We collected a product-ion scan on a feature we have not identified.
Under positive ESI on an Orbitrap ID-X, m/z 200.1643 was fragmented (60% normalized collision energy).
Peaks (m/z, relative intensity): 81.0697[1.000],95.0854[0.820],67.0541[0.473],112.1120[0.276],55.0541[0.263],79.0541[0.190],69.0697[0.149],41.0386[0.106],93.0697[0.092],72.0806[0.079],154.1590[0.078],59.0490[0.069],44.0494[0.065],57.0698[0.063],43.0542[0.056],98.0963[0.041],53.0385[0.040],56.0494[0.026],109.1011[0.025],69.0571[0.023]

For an [M+H]+ ion, the uncharged species has mass 200.1643 - 1.0073 = 199.1570 Da.
We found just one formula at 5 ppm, C11H21NO2, with -1.0 ppm error and RDBE 2.
MS2 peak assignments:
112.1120 C7H14N+, loss of C4H8O2
95.0854 C7H11+, loss of C4H11NO2
81.0697 C6H9+, loss of C5H13NO2
67.0541 C5H7+, loss of C6H15NO2
55.0541 C4H7+, loss of C7H15NO2
Verdict: 1-amino-5-methyl-2-(propan-2-yl)cyclohexane-1-carboxylic acid, formula C11H21NO2, SMILES CC(C)C1CCC(C)CC1(N)C(=O)O.
